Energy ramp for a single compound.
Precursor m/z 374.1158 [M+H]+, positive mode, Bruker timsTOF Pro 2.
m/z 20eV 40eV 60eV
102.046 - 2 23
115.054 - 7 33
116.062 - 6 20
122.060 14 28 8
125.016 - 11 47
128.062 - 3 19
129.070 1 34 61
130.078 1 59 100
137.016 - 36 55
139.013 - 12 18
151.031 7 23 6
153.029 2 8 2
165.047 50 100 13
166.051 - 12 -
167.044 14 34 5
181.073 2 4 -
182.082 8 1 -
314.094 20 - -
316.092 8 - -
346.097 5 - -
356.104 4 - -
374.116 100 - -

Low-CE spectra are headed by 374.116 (C20H21ClNO4+); high-CE spectra are headed by 130.078 (C10H10+).
{"fragments": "314.094 C18H17ClNO2+; 165.047 C10H10Cl+; 151.031 C9H8Cl+; 137.016 C8H6Cl+; 130.078 C10H10+; 129.070 C10H9+; 128.062 C10H8+; 125.016 C7H6Cl+", "formula": "C20H20ClNO4", "smiles": "c1ccc(Cl)cc1C1(C(=O)Nc2cccc(OCC(=O)OC)c2)CCC1"}
